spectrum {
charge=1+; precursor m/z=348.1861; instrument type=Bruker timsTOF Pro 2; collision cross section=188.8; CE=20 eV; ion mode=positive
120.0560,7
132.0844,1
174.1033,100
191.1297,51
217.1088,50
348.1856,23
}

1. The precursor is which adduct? [M+H]+
2. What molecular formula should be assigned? C17H25N5OS
3. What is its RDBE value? 8
4. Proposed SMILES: CSC1CCC(NC(=O)NC(c2nnc3ccccn23)C(C)C)C1
